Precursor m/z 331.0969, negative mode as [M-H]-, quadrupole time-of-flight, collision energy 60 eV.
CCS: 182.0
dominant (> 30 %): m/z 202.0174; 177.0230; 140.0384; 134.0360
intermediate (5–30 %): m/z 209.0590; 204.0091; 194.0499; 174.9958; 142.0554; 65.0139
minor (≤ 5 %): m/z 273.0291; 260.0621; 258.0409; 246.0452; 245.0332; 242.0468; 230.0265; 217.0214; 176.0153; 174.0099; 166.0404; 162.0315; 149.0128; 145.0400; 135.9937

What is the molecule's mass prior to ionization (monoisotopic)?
332.1040
So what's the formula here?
C16H17ClN4O2
Which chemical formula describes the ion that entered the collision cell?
C16H16ClN4O2-
Fragment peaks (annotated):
202.0174 C10H5ClN3-, 177.0230 C9H6ClN2-, 140.0384 C9H4N2-, 134.0360 C6H4N3O-, 65.0139 C3HN2-
SMILES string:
CC1C(=O)NCCCN1C(=O)c1cc(-c2ccc(Cl)cc2)n[nH]1
